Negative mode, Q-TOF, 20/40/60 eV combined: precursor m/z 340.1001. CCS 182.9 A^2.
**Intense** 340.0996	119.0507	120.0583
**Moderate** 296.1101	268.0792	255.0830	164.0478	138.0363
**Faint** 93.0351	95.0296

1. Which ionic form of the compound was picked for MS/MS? [M-H]-
2. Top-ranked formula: C19H16FNO4
3. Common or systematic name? 3-(4-{[2-(3-fluorophenyl)-1,3-oxazol-4-yl]methoxy}phenyl)propanoic acid
4. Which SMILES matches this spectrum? O=C(O)CCc1ccc(OCc2coc(-c3cccc(F)c3)n2)cc1
